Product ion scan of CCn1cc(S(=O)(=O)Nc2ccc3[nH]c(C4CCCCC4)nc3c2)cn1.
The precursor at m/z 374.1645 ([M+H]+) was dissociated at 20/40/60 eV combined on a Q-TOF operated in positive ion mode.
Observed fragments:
|Ion m/z|Height|ion|
|-----|-----|-----|
|133.0637|3||
|145.0706|3||
|146.0714|6|C8H8N3+|
|172.0875|16|C10H10N3+|
|188.1311|3|C12H16N2+|
|214.1338|2|C13H16N3+|
|215.1423|100||
|374.1654|67|C18H24N5O2S+|
